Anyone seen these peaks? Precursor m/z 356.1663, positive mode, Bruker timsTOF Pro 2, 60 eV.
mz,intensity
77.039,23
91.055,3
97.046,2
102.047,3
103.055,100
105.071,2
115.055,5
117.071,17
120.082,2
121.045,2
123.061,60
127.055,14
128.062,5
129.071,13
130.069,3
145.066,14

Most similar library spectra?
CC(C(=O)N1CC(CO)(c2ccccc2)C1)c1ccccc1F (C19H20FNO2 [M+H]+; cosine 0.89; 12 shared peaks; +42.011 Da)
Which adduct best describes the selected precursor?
[M+H]+
Monoisotopic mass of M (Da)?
355.1584
Candidate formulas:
C12H24F2N5O3P (+1.5 ppm), C21H22FNO3 (+1.8 ppm), C10H26N7O3PS (+9.8 ppm), C9H19F6N7O (+9.8 ppm); 56 CHNOPSFCl formulas within 10 ppm
Neutral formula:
C21H22FNO3
Can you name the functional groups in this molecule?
ester; amide; methoxy; benzene ring; pyrrolidine; aryl fluoride
SMILES:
c1ccc(C(C)C(=O)N2CC(C(=O)OC)C(c3ccccc3)C2)cc1F
